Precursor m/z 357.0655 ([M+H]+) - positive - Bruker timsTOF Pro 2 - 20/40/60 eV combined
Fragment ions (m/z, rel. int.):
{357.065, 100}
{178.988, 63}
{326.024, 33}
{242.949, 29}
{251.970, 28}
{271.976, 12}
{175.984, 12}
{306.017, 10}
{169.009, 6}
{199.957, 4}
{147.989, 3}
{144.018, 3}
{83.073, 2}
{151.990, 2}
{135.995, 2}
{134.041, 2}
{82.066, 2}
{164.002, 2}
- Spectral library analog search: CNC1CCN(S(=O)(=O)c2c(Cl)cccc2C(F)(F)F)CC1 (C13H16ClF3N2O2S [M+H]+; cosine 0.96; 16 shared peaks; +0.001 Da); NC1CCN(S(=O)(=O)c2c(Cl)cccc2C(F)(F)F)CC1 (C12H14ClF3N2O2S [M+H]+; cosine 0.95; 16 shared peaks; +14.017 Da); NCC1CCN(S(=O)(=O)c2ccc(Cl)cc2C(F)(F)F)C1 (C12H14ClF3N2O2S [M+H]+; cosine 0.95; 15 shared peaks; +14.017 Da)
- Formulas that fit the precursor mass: C13H16ClF3N2O2S (+2.6 ppm), C10H15Cl2F5N4 (-3.3 ppm), C23H13ClO2 (-6.1 ppm), C18H10F2N2O4 (-7.4 ppm), C19H14FO4P (-8.8 ppm); 142 CHNOPSFCl formulas within 10 ppm
- So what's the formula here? C13H16ClF3N2O2S
- Annotated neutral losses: CH5N (methylamine) to 326.024
- Functional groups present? secondary amine, sulfonamide, benzene ring, piperidine, trifluoromethyl, aryl chloride
- Deduced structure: CNC1CCN(S(=O)(=O)c2ccc(Cl)cc2C(F)(F)F)CC1
